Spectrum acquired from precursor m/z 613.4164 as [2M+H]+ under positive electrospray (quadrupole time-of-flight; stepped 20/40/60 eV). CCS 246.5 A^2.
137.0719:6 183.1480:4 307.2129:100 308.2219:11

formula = C16H26N4O2
fragments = 307.2129 C16H27N4O2+, 183.1480 C10H19N2O+, 137.0719 C7H9N2O+
rdbe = 6
groups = lactam, tertiary amine, piperazine, imidazole
smiles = CC(C)N1C(=O)CN(Cc2cnc3n2CCOC3)CC1(C)C
name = 4-({5H,6H,8H-imidazo[2,1-c][1,4]oxazin-3-yl}methyl)-6,6-dimethyl-1-(propan-2-yl)piperazin-2-one
